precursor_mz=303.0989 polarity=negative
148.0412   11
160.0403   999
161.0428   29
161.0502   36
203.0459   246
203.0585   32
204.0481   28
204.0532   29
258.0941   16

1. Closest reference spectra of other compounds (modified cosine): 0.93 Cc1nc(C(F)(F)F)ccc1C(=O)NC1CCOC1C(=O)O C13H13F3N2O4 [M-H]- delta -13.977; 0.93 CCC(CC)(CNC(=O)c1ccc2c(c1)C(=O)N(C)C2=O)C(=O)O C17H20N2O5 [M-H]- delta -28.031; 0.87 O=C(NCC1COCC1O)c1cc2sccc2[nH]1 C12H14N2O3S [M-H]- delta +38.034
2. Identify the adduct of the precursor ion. [M-H]-
3. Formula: C15H16N2O5
4. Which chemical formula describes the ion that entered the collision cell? C15H15N2O5-
5. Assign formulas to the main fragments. 203.0585 C11H9NO3-; 203.0459 C10H7N2O3-; 160.0403 C9H6NO2-
6. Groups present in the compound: carboxylic acid, amide, imide, benzene ring
7. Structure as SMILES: CN1C(=O)c2ccc(C(=O)NCC(C)(C)C(=O)O)cc2C1=O
8. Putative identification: 2,2-dimethyl-3-[(2-methyl-1,3-dioxo-2,3-dihydro-1H-isoindol-5-yl)formamido]propanoic acid
9. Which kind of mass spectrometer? Bruker timsTOF Pro 2
10. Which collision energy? 40 eV
11. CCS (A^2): 175.3
